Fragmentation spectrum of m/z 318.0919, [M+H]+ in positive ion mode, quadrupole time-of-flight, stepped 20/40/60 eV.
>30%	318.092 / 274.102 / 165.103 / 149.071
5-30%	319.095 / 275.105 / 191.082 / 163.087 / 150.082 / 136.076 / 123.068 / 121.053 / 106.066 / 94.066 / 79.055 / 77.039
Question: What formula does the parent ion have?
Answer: C15H16N3O3S+
Question: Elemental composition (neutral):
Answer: C15H15N3O3S
Question: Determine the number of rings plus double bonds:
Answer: 10
Question: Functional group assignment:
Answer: methoxy, pyridine, thiophene
Question: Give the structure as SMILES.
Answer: COc1c(C)cnc(Cn2nc(-c3cccs3)oc2=O)c1C
